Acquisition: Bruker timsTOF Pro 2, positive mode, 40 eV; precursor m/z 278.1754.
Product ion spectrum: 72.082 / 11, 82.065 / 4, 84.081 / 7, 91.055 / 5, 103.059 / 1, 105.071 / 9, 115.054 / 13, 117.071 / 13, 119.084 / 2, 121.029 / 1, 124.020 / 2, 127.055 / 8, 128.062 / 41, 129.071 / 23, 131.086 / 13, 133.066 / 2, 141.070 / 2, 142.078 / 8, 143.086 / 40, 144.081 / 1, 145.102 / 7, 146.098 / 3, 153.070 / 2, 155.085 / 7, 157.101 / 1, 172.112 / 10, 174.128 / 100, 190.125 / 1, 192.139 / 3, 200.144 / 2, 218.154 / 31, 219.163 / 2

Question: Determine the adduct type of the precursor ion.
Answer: [M+H]+
Question: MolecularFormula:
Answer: C16H23NO3
Question: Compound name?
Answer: 1-{4-[2-(hydroxymethyl)phenyl]piperidin-1-yl}-2-methoxypropan-1-one
Question: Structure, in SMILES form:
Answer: COC(C)C(=O)N1CCC(c2ccccc2CO)CC1
